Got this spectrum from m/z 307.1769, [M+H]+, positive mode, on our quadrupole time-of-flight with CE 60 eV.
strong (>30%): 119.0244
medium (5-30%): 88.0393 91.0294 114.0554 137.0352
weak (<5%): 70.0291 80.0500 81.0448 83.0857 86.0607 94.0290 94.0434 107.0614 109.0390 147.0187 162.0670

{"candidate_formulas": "C15H22N4O3 (+1.4 ppm), C14H27ClN2O3 (-4.6 ppm), C13H19FN8 (-6.7 ppm), C12H26N4O3S (-9.6 ppm); 15 CHNOPSFCl formulas within 10 ppm", "formula": "C15H22N4O3", "groups": "amide; urea; pyridine; morpholine", "smiles": "CC(C)CC1COCCN1C(=O)Nc1ccc(C(N)=O)nc1"}
